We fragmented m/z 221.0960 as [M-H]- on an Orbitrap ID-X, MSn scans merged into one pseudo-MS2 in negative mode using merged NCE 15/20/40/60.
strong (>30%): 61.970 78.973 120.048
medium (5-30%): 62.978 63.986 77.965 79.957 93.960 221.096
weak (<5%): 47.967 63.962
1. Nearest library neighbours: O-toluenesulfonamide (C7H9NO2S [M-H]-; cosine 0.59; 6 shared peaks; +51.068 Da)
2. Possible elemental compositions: C11H14F4 (+0.5 ppm), C9H11FN6 (+1.6 ppm), C8H18N2O3S (-2.4 ppm), C10H19ClO3 (+4.5 ppm); 5 CHNOPSFCl formulas within 5 ppm
3. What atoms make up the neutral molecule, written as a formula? C8H18N2O3S
4. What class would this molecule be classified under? Organic acids and derivatives > Carboxylic acids and derivatives > Amino acids, peptides, and analogues
5. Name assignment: l-buthionine sulfoximine
6. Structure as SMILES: O=C(O)C(N)CCS(=N)(=O)CCCC
